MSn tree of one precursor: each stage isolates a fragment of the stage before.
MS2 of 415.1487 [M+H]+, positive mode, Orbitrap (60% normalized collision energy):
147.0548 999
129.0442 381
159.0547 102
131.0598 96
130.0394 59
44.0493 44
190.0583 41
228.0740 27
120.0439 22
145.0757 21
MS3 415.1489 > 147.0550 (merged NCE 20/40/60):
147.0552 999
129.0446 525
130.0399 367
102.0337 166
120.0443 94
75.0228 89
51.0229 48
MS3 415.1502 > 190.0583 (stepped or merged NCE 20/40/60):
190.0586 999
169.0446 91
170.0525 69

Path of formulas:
C20H18F3N6O+ -(C13H11N3O)-> C7H7F3N3+
Q: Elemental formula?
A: C20H17F3N6O
Q: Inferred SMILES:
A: O=C(c1cnc2ccccc2n1)N1CC2CN(c3nccc(C(F)(F)F)n3)CC2C1
